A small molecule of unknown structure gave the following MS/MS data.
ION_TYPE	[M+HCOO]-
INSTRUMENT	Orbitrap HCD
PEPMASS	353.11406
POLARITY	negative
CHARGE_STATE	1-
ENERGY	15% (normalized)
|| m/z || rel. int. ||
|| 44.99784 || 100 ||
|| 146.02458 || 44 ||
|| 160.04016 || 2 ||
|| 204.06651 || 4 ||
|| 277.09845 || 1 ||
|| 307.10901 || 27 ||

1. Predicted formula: C18H16N2O3
2. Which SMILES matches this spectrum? N#Cc1cccc(C(=O)OCC(=O)NCCc2ccccc2)c1
